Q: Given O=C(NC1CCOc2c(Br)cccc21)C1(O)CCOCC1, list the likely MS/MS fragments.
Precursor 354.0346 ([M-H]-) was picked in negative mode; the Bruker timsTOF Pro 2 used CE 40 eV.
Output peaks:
69.034:5[C4H5O-] 78.920:7[Br-] 144.066:16[C6H10NO3-] 170.945:23[C6H4BrO-] 195.940:3[C7H3BrNO-] 197.956:100[C7H5BrNO-] 225.986:4[C9H9BrNO-] 326.009:5
